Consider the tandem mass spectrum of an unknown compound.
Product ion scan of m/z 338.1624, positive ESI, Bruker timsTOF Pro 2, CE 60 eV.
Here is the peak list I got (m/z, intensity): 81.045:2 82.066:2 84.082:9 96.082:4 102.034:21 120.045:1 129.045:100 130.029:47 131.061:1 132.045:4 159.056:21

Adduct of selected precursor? [M+H]+. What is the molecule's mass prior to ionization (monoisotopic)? 337.1539. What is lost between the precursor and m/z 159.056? C9H13N3O. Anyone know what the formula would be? C18H19N5O2. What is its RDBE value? 12. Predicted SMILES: O=C(Cn1cnc2ccccc2c1=O)N1CCCC(n2cccn2)C1.
